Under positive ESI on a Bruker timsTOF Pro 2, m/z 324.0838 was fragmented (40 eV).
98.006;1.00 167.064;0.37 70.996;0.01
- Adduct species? [M+H]+
- Neutral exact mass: 323.0762
- Formulas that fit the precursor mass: C14H17N3O2S2 (+0.9 ppm), C22H13NS (-1.1 ppm), C13H13F4NO4 (-4.8 ppm); 73 CHNOPSFCl formulas within 10 ppm
- What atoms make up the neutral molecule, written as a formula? C14H17N3O2S2
- Canonical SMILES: CCOC(=O)c1csc(C2CCCN2Cc2cncs2)n1
